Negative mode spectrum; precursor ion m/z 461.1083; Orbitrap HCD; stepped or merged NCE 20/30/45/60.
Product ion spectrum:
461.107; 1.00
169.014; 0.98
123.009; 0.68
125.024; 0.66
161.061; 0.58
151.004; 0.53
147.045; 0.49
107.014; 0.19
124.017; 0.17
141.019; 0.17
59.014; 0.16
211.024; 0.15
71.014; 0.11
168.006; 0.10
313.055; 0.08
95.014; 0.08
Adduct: [M-H]-
Neutral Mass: 462.1162
Precursor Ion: C22H21O11-
Formula: C22H22O11
Class: Tannins
Name: 1-O-Galloyl-6-O-cinnamoylglucose
Smiles: O=C(C=Cc1ccccc1)OCC1OC(OC(=O)c2cc(O)c(O)c(O)c2)C(O)C(O)C1O
